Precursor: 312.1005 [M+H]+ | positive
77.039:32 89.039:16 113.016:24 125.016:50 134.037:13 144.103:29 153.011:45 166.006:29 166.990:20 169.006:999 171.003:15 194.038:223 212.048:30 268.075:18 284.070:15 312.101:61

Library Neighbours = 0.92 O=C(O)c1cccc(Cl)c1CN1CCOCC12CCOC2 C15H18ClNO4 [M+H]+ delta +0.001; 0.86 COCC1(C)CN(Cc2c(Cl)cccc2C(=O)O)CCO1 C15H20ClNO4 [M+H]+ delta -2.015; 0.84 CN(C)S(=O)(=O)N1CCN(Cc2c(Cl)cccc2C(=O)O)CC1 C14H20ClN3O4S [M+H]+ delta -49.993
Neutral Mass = 311.0924
Formula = C15H18ClNO4
Fragments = 194.038 C10H9ClNO+, 169.006 C8H6ClO2+, 153.011 C8H6ClO+, 125.016 C7H6Cl+, 77.039 C6H5+
Smiles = O=C(O)c1cccc(Cl)c1CN1CCOC2COCCC21
Name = rac-2-{[(4aR,8aR)-octahydropyrano[3,4-b][1,4]oxazin-1-yl]methyl}-3-chlorobenzoic acid
Instrument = Bruker timsTOF Pro 2
Collision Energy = 40 eV
Ccs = 163.4
